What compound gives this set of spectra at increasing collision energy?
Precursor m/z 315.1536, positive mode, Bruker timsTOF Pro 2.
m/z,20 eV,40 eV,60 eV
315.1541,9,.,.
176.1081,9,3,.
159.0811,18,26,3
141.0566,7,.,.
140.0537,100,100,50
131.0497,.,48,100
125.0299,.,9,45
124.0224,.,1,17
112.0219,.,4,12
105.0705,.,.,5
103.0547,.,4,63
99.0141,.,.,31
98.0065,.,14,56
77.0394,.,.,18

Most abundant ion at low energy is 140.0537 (C7H10NS+); at high energy it is 131.0497 (C9H7O+).
Question: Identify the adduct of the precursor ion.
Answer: [M+H]+
Question: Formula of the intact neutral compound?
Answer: C18H22N2OS
Question: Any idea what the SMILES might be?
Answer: CC(CC)(NC(=O)c1ccc(C2CCC2)cc1)c1nccs1
